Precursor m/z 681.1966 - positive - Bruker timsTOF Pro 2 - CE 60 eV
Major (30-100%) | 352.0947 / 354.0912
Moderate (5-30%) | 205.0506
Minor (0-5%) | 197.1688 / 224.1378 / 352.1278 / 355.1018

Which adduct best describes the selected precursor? [2M+Na]+
What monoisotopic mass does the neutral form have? 329.1043
Molecular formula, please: C16H16ClN5O
Count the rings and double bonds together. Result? 11
Q: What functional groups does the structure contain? amide, benzene ring, pyrazole, aryl chloride
SMILES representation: Cc1cc(C(=O)NC(c2ccc(Cl)cc2)c2ccn(C)n2)[nH]n1
What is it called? N-[(4-chlorophenyl)(1-methyl-1H-pyrazol-3-yl)methyl]-3-methyl-1H-pyrazole-5-carboxamide
